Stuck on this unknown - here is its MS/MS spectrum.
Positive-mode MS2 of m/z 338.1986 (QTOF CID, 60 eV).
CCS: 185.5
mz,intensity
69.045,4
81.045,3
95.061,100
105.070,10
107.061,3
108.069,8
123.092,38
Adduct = [M+H]+
Formula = C19H23N5O
Smiles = n1(CC)ccnc1C(C)NC(=O)c1ccn(CCc2ccccc2)n1
